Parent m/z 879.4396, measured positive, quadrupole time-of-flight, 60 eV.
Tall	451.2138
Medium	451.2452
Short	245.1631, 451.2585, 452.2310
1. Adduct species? [2M+Na]+
2. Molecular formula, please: C23H32N4O2S
3. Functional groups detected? amide; tertiary amine; benzene ring; piperidine; thiazole
4. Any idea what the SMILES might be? CCN(C(=O)CN1CCCC(C(=O)NC2CCCCC2)C1)c1nc2ccccc2s1
